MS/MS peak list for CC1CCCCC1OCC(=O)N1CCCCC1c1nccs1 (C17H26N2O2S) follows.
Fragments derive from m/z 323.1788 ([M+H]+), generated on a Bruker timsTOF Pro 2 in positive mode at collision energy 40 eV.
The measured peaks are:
mz,intensity
70.066,489
84.082,909
86.007,572
97.102,268
128.071,378
142.087,324
152.053,999
227.086,333
Ion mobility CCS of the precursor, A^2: 178.8
